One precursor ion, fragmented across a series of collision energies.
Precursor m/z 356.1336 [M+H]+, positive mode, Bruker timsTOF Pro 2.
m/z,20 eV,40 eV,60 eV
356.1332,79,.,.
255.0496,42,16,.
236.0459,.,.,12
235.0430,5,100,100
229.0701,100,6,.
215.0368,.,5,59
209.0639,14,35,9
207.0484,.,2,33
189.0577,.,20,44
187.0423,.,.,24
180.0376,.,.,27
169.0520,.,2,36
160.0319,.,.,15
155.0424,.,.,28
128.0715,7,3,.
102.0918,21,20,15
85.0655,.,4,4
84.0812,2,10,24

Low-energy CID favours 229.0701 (C9H8F3N4+), whereas high-energy CID favours 235.0430 (C10H5F2N4O+).
Q: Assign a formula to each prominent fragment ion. 255.0496 C10H6F3N4O+, 235.0430 C10H5F2N4O+, 229.0701 C9H8F3N4+, 215.0368 C10H4FN4O+, 102.0918 C5H12NO+, 84.0812 C5H10N+
Best-fit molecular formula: C15H16F3N5O2
Give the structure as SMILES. O=C(Nc1ccn(-c2ncccc2C(F)(F)F)n1)N1CCCC1CO
Record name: (2S)-2-(hydroxymethyl)-N-{1-[3-(trifluoromethyl)pyridin-2-yl]-1H-pyrazol-3-yl}pyrrolidine-1-carboxamide
